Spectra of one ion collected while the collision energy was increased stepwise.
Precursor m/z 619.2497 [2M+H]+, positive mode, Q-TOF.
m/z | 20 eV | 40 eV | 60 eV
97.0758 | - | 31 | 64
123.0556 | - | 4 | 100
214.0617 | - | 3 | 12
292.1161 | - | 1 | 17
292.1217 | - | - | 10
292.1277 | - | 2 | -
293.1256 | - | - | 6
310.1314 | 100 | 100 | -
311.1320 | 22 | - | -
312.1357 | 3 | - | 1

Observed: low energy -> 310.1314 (C16H16N5O2+) base peak; high energy -> 123.0556 (C6H7N2O+) base peak.
Can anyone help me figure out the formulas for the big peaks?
310.1314 C16H16N5O2+, 292.1217 C16H14N5O+, 214.0617 C11H8N3O2+, 123.0556 C6H7N2O+, 97.0758 C5H9N2+
What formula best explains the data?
C16H15N5O2
In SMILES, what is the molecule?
c1(NC(=O)c2cn(C)nc2C)cccc(Oc2cccnn2)c1
